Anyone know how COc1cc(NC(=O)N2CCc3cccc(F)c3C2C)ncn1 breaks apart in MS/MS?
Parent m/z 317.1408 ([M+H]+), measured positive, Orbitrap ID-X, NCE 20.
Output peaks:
#Product m/z,relative abundance,annotation
166.103,1.000,C10H13FN+
152.045,0.952,C6H6N3O2+
317.141,0.835,C16H18FN4O2+
126.066,0.082,C5H8N3O+
192.082,0.061,C11H11FNO+
149.076,0.032,C10H10F+
